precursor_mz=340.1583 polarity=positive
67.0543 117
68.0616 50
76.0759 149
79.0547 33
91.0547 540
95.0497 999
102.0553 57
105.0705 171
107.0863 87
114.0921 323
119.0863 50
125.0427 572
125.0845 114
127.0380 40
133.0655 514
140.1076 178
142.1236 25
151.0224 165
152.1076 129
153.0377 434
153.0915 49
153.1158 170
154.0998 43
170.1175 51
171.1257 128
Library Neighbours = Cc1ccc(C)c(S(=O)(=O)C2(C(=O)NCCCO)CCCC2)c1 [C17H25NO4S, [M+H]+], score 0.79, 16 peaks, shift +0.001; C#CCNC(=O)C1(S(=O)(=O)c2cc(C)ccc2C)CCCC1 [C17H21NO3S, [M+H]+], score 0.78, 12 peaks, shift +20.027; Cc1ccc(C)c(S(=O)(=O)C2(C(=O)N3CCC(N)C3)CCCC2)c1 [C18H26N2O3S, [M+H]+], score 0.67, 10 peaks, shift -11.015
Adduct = [M+H]+
Neutral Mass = 339.1504
Candidate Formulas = C17H25NO4S (+1.8 ppm), C15H28ClFNO2P (-5.9 ppm), C10H22FN7O3S (+6.3 ppm), C9H22ClN9O3 (-7.0 ppm), C13H21N7O2S (+9.7 ppm); 42 CHNOPSFCl formulas within 10 ppm
Formula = C17H25NO4S
Smiles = Cc1ccc(C)c(S(=O)(=O)C2(C(=O)NC(C)CO)CCCC2)c1
Name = 1-(2,5-dimethylbenzenesulfonyl)-N-(1-hydroxypropan-2-yl)cyclopentane-1-carboxamide
Instrument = Bruker timsTOF Pro 2
Collision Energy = 40 eV
Ccs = 176.3
